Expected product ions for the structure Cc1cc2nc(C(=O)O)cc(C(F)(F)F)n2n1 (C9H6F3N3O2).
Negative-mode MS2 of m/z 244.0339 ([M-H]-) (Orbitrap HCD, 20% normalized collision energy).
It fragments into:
[
x=244.033 y=77 (C9H5F3N3O2-)
x=200.043 y=926 (C8H5F3N3-)
x=159.017 y=130
x=106.041 y=1000
]
